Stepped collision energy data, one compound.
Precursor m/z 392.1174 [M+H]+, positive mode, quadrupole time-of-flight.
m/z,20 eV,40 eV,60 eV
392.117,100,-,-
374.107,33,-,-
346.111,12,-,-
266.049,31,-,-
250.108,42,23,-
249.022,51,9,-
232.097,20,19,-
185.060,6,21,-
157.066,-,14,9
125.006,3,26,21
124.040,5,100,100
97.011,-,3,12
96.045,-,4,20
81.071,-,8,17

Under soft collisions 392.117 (C19H22NO6S+) leads; under hard collisions 124.040 (C6H6NO2+) leads.
fragments: 374.107 C19H20NO5S+; 346.111 C18H20NO4S+; 266.049 C12H12NO4S+; 250.108 C13H16NO4+; 249.022 C12H9O4S+; 232.097 C13H14NO3+; 185.060 C12H9O2+; 125.006 C6H5OS+
formula: C19H21NO6S
smiles: O=S(=O)(Cc1ccoc1C(=O)NC1CCC(C(=O)O)CC1)c1ccccc1
